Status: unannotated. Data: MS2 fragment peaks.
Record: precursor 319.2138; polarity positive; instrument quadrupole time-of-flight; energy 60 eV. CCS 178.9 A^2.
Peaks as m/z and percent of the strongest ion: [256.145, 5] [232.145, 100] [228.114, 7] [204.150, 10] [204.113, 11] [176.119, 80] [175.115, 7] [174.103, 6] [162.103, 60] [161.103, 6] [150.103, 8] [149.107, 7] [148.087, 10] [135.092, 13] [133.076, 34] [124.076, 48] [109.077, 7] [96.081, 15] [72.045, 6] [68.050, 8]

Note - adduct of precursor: [M+H]+. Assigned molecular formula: C17H26N4O2. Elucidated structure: Cc1cc(N2CCCC(O)(CC(=O)N(C)C)C2)nc(C2CC2)n1.
